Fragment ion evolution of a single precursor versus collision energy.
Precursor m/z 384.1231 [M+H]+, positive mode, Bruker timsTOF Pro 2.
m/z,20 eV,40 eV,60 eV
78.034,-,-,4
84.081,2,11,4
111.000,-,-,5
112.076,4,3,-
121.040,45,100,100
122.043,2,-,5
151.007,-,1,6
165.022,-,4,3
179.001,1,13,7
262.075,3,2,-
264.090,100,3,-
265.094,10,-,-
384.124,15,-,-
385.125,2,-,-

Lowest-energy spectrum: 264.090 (C13H15ClN3O+) on top. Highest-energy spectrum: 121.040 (C6H5N2O+) on top.
{"fragments": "264.090 C13H15ClN3O+; 179.001 C8H4ClN2O+; 121.040 C6H5N2O+; 84.081 C5H10N+", "formula": "C19H18ClN5O2", "smiles": "O=C(Nc1cccnc1)N1CCCC(c2nc(-c3ccc(Cl)cc3)no2)C1"}
